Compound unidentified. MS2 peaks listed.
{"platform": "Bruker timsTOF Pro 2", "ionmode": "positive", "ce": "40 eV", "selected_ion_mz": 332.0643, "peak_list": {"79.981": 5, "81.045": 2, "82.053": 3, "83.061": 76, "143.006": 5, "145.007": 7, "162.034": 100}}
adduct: [M+H]+
formula: C13H15ClFN3O2S
groups: sulfonamide, benzene ring, pyrazole, aryl fluoride, aryl chloride
smiles: Cn1nccc1S(=O)(=O)NC(C)(C)c1cccc(Cl)c1F
